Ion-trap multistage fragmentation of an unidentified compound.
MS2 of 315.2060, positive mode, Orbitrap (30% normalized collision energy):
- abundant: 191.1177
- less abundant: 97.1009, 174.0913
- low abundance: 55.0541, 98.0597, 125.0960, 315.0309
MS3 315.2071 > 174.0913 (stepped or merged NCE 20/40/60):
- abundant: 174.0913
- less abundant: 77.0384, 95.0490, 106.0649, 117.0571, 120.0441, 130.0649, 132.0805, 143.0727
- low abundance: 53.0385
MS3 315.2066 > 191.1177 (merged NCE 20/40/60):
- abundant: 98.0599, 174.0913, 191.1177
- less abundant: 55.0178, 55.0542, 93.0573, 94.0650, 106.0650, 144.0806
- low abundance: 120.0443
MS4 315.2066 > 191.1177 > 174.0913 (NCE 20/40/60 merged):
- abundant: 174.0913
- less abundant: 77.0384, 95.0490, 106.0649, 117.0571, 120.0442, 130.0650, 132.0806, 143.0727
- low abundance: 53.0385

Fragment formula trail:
C19H27N2O2+ -(C8H15NO)-> C11H12NO+
C19H27N2O2+ -(C8H12O)-> C11H15N2O+ -(H3N)-> C11H12NO+
Ionized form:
[M+H]+
Formula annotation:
C19H26N2O2
Molecular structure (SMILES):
O=C(CC1CCCCC1)NCC1CC(=O)N(c2ccccc2)C1
